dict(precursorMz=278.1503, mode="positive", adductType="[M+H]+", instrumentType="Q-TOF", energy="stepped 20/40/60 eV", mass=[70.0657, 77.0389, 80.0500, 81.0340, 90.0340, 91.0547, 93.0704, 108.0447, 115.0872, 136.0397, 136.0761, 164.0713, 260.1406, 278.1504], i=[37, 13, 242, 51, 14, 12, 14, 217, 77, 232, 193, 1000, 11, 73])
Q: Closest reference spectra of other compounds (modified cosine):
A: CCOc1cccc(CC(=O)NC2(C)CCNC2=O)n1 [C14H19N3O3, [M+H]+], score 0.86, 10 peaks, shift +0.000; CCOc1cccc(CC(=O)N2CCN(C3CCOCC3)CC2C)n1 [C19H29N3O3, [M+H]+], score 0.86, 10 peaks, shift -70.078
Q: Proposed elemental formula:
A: C14H19N3O3
Q: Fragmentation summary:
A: 164.0713 C9H10NO2+; 136.0397 C7H6NO2+; 80.0500 C5H6N+
Q: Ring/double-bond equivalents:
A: 7
Q: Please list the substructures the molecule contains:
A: amide; lactam; pyridine
Q: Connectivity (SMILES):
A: N1CCCC(NC(=O)Cc2cccc(OCC)n2)C1=O
Q: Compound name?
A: 2-(6-ethoxypyridin-2-yl)-N-(2-oxopiperidin-3-yl)acetamide
